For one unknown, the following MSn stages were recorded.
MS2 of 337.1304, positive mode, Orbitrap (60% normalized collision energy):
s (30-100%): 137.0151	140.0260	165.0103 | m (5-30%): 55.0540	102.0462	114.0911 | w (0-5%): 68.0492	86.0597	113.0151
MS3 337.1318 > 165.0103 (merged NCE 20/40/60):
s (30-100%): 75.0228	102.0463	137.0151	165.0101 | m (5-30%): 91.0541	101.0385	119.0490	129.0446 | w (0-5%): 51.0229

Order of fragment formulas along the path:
C17H22ClN2O3+ -(C8H16N2O2)-> C9H6ClO+
adduct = [M+H]+
formula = C17H21ClN2O3
smiles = CC(=O)NC(CC(=O)N1CCOCC12CC2)c1ccc(Cl)cc1
